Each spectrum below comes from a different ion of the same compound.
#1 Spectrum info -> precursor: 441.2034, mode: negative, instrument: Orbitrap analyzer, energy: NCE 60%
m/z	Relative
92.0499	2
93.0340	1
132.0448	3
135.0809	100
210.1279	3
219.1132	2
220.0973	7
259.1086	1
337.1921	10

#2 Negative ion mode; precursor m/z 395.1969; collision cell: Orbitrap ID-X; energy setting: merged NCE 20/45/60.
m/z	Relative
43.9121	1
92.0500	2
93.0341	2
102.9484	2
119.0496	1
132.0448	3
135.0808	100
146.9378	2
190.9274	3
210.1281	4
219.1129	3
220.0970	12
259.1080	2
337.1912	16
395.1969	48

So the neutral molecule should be 396.2052 from 441.2034 as [M+HCOO]-, 396.2042 from 395.1969 as [M-H]-.
FORMULA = C23H28N2O4
FRAGMENTS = from the [M+HCOO]- precursor, 337.1921 C21H25N2O2-, 210.1279 C15H16N-, 135.0809 C9H11O-
SMILES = CC(C)c1ccccc1OCC(=O)Nc1ccc(C(=O)NCC2CCCO2)cc1
